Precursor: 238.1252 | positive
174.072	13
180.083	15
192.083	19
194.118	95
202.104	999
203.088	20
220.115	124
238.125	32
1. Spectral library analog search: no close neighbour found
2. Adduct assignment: [M+H]+
3. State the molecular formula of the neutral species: C11H16BNO4
4. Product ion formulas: 220.115 C11H15BNO3+; 202.104 C11H13BNO2+; 194.118 C11H16NO2+
5. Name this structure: Epetraborole
6. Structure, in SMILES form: NCC1OB(O)c2c(OCCCO)cccc21
7. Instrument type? Orbitrap ID-X
8. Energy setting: 15% (normalized)
